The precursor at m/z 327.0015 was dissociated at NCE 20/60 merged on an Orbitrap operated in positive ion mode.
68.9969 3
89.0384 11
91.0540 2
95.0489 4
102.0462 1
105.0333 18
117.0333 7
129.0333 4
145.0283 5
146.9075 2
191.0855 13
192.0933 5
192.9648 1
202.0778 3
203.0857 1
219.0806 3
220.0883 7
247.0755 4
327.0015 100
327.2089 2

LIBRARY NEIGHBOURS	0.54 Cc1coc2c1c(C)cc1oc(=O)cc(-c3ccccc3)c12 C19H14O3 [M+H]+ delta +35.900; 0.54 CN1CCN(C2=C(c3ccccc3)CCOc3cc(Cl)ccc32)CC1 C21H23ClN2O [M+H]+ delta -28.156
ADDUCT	[M+H]+
FORMULA	C17H11BrO2
FRAGMENTS	247.0755 C17H11O2+; 220.0883 C16H12O+
GROUPS	benzene ring; aryl bromide
NAME	3-bromo-2,6-diphenyl-4H-pyran-4-one
SMILES	O=c1cc(-c2ccccc2)oc(-c2ccccc2)c1Br
